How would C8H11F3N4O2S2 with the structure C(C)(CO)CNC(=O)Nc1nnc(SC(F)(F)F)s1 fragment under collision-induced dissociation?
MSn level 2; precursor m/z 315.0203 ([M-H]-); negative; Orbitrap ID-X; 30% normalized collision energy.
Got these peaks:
TALL at m/z 97.9815 [C2N3S-]; 100.9675 [CF3S-]; 199.9571 [C3HF3N3S2-].
MEDIUM at m/z 66.0093.
SHORT at m/z 156.0777.
